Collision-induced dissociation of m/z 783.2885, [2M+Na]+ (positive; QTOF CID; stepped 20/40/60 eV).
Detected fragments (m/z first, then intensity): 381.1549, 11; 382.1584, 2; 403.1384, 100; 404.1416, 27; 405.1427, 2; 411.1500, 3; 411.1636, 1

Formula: C20H20N4O4
